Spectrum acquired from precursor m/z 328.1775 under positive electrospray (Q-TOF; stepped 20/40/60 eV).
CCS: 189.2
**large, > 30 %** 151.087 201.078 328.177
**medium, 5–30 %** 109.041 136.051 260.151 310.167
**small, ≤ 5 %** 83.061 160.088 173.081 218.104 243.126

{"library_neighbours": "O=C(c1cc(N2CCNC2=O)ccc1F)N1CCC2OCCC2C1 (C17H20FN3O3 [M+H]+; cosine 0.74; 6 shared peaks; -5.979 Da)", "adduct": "[M+H]+", "candidate_formulas": "C14H30FNO2S2 (+0.1 ppm), C9H23ClFN9O (+1.3 ppm), C17H21N5O2 (+2.1 ppm); 30 CHNOPSFCl formulas within 10 ppm", "formula": "C17H21N5O2", "fragments": "310.167 C17H20N5O+, 260.151 C13H18N5O+, 201.078 C10H9N4O+, 151.087 C8H11N2O+, 109.041 C5H5N2O+", "neutral_losses": "H2O (water) to 310.167", "smiles": "Cc1cc(C(=O)Nc2ccc(NC(=O)C3CC3)nc2)nn1C(C)C", "name": "N-(6-cyclopropaneamidopyridin-3-yl)-5-methyl-1-(propan-2-yl)-1H-pyrazole-3-carboxamide"}
